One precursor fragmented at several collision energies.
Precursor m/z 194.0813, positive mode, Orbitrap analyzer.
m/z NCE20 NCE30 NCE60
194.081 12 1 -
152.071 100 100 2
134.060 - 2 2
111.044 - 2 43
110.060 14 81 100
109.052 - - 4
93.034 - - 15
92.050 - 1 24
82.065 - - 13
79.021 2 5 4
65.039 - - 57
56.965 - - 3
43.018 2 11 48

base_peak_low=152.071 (C8H10NO2+); base_peak_high=110.060 (C6H8NO+)
{"adduct": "[M+H]+", "fragments": "152.071 C8H10NO2+, 110.060 C6H8NO+, 93.034 C6H5O+, 92.050 C6H6N+, 82.065 C5H8N+, 65.039 C5H5+, 43.018 C2H3O+", "formula": "C10H11NO3", "class": "Phenol esters", "smiles": "CC(=O)Nc1ccc(OC(C)=O)cc1", "name": "Diacetamate"}
